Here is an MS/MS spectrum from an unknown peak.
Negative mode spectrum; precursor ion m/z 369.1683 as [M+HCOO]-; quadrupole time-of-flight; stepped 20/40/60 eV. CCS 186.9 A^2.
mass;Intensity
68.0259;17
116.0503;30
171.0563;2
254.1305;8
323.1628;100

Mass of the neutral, [M+HCOO]- basis: 369.1683 - 44.9982 = 324.1701 Da
33 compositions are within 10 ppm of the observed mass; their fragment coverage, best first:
C17H20N6O +0.7 ppm, 100%
C14H21FN6O2 -2.8 ppm, 100%
C17H25FN2OS +9.1 ppm, 100%
Coverage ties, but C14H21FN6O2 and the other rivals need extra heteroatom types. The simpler C17H20N6O is right (+0.7 ppm; RDBE 11).
Annotated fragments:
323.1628 C17H19N6O-, loss of formic acid from the adduct (CH2O2)
254.1305 C15H16N3O-, loss of C3H5N3O2
116.0503 C8H6N-, loss of C10H15N5O3
68.0259 C2H2N3-, loss of C16H19N3O3
Candidate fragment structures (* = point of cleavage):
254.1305 *C1CCCN(C(=O)NCCc2cccc(C#N)c2)C1
116.0503 *Cc1cccc(C#N)c1
68.0259 *n1cncn1
Assigned: N-[2-(3-cyanophenyl)ethyl]-3-(1H-1,2,4-triazol-1-yl)piperidine-1-carboxamide / C17H20N6O / N#Cc1cccc(CCNC(=O)N2CCCC(n3cncn3)C2)c1
